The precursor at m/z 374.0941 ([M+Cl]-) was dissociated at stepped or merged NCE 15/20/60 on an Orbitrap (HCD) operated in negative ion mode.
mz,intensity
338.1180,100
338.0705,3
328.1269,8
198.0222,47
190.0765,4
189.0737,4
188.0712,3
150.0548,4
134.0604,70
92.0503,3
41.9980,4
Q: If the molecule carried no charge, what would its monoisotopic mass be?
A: 339.1253
Q: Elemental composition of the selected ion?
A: C15H21ClN3O4S-
Q: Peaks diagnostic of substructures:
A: 41.9980 = cyanate
Q: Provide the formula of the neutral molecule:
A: C15H21N3O4S
Q: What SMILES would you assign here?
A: CC(=O)Nc1ccc(S(=O)(=O)NNC(=O)C2CCCCC2)cc1
